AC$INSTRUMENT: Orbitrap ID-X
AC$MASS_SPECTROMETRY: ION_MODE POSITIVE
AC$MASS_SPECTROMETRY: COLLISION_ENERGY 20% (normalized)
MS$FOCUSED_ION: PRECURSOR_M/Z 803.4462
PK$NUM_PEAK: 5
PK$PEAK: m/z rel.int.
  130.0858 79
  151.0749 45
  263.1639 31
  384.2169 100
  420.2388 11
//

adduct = [M+H]+
formula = C46H62N2O10
fragments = 420.2388 C23H34NO6+, 384.2169 C23H30NO4+, 263.1639 C16H23O3+, 151.0749 C9H11O2+, 130.0858 C6H12NO2+
smiles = COc1ccc(CCC(OC(=O)C2CCCCN2C(=O)C(c2cc(OC)c(OC)c(OC)c2)C2CCCCC2)c2cccc(OCCN3CCOCC3)c2)cc1OC
name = SAFit2
